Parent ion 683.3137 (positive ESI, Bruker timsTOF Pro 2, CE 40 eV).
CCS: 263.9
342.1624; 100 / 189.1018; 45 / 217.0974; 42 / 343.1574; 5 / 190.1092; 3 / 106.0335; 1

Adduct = [2M+H]+
Neutral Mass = 341.1540
Formula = C19H20FN3O2
Rdbe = 11
Groups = amide, benzene ring, pyridine, piperidine, aryl fluoride
Name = N-(4-fluorophenyl)-N-methyl-1-(pyridine-3-carbonyl)piperidine-2-carboxamide
Smiles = C1CCCC(C(=O)N(C)c2ccc(F)cc2)N1C(=O)c1cccnc1
